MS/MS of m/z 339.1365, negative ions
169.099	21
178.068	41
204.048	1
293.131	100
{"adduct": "[M+HCOO]-", "neutral_mass": "294.1380", "formula": "C15H19FN2O3", "fragments": "293.131 C15H18FN2O3-; 178.068 C10H9FNO-", "neutral_losses": "CH2O2 (formic acid from the adduct) to 293.131", "smiles": "CCC(CO)NC(=O)NC(C)c1cc2cccc(F)c2o1", "instrument": "Bruker timsTOF Pro 2", "collision_energy": "20 eV", "ccs": "183.0"}
